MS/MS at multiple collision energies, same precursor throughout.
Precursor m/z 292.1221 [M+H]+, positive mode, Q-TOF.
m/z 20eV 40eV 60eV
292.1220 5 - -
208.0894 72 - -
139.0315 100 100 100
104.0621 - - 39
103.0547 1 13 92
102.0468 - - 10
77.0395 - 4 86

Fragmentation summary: 208.0894 C12H15ClN+; 139.0315 C8H8Cl+; 104.0621 C8H8+; 103.0547 C8H7+; 102.0468 C8H6+; 77.0395 C6H5+. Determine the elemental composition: C15H18ClN3O. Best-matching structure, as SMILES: Cc1nc(C2(NCc3ccc(C)c(Cl)c3)CCC2)no1.
